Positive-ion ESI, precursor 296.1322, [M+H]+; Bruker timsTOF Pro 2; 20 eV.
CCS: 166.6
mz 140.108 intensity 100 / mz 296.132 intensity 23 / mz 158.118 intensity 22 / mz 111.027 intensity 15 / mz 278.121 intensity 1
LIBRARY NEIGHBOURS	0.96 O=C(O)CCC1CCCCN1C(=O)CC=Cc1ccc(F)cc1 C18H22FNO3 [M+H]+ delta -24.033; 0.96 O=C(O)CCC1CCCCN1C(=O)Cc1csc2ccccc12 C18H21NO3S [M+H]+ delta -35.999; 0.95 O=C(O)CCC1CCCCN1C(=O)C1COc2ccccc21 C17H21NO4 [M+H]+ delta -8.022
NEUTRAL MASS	295.1242
FORMULA	C15H21NO3S
PRECURSOR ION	C15H22NO3S+
FRAGMENTS	158.118 C8H16NO2+, 140.108 C8H14NO+, 111.027 C6H7S+
SMILES	Cc1ccc(CC(=O)N2CCCCC2CCC(=O)O)s1
